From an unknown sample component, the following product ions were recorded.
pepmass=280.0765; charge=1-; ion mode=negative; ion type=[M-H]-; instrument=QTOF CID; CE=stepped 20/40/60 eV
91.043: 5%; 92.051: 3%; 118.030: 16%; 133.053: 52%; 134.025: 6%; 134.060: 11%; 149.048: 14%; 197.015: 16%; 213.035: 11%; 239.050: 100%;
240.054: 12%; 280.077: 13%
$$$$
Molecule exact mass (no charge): 281.0834. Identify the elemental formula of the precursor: C12H14N3O3S-. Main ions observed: 239.050 C10H11N2O3S-, 133.053 C8H7NO-, 118.030 C7H4NO-. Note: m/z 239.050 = C10H11N2O3S-. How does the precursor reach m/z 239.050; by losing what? C2H3N. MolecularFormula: C12H15N3O3S. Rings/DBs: 7. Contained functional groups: amide; nitrile; sulfonamide; benzene ring. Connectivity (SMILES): CC(=O)Nc1ccc(S(=O)(=O)NC(C)CC#N)cc1.
